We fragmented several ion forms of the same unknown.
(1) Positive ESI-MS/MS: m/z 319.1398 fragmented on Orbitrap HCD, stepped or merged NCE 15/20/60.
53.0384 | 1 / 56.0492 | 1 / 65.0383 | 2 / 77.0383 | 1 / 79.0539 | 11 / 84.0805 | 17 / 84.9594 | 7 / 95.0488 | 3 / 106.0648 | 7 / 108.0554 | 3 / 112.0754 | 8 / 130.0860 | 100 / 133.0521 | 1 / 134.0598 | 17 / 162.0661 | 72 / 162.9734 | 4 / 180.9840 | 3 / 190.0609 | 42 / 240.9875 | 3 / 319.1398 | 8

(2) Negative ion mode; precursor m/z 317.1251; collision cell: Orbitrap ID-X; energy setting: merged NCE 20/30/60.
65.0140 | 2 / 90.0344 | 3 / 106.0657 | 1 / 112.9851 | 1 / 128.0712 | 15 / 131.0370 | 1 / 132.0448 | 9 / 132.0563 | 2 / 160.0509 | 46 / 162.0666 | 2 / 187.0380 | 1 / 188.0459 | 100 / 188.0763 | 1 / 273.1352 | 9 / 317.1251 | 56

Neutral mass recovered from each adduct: 318.1325 from 319.1398 as [M+H]+; 318.1324 from 317.1251 as [M-H]-.
Question: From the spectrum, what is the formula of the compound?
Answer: C15H18N4O4
Question: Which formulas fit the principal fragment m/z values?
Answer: from the [M-H]- precursor, 273.1352 C14H17N4O2-, 188.0459 C9H6N3O2-, 160.0509 C8H6N3O-, 132.0448 C8H6NO-, 128.0712 C6H10NO2-
Question: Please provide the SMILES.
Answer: Cc1nc2cc[nH]n2c(=O)c1CC(=O)N1CCCC(C(=O)O)C1
